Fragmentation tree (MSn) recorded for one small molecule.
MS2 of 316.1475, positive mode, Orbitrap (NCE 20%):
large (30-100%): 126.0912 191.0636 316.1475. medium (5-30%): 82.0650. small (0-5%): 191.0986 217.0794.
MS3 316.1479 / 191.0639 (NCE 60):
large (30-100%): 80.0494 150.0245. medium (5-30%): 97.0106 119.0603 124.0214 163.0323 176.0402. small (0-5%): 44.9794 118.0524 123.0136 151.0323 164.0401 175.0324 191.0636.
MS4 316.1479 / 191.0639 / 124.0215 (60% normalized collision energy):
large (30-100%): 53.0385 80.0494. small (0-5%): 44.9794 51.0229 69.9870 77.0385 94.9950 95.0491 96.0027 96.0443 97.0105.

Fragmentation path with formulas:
C17H22N3OS+, minus C7H11NO gives C10H11N2S+
1. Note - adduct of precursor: [M+H]+
2. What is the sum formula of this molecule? C17H21N3OS
3. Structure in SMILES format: c1cc2nc(C3CC3)sc2cc1NC(=O)CCC1CCNC1
